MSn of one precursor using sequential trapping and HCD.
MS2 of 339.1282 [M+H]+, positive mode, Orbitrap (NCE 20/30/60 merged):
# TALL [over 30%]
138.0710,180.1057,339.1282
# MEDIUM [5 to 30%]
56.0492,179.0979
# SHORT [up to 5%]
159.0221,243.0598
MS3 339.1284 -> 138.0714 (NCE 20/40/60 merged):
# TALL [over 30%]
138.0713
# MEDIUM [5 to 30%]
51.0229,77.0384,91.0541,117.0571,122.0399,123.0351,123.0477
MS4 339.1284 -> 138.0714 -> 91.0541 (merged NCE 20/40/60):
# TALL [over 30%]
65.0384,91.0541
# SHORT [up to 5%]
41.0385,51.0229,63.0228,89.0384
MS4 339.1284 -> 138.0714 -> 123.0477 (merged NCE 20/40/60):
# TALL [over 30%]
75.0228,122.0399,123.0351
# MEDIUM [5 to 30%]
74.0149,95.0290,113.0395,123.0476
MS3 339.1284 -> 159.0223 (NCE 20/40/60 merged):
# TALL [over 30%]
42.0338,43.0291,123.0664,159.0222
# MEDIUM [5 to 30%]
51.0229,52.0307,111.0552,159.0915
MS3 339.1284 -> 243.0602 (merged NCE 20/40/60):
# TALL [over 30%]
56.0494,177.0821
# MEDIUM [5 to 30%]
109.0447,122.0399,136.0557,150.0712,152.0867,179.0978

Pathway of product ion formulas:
C15H20FN4O2S+ -(C7H11N3O2S)-> C8H9FN+ -(CH2FN)-> C7H7+
C15H20FN4O2S+ -(C7H11N3O2S)-> C8H9FN+ -(CH3)-> C7H6FN+
C15H20FN4O2S+ -(C10H13FN2)-> C5H7N2O2S+
C15H20FN4O2S+ -(C5H8N2)-> C10H12FN2O2S+
{"formula": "C15H19FN4O2S", "smiles": "Cc1nn(C)cc1S(=O)(=O)N1CCN(c2ccccc2F)CC1"}
